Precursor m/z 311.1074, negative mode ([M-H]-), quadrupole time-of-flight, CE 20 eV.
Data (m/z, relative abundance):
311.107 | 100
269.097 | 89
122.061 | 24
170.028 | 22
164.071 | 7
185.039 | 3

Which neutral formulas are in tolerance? C14H20N2O4S (+1.0 ppm), C22H16O2 (-1.1 ppm), C17H19F3S (-4.1 ppm), C13H23F2O2PS (+7.2 ppm), C14H17FN2O5 (+8.1 ppm); 51 CHNOPSFCl formulas within 10 ppm. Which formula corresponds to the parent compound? C14H20N2O4S. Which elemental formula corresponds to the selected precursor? C14H19N2O4S-. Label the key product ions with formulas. 269.097 C12H17N2O3S-, 185.039 C7H9N2O2S-, 170.028 C7H8NO2S-. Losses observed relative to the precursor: C2H2O (ketene) to 269.097. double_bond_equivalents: 6. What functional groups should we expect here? amide, alcohol, sulfonamide, benzene ring, pyrrolidine. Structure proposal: CC(=O)Nc1ccc(C)c(S(=O)(=O)N2CCCC2CO)c1.
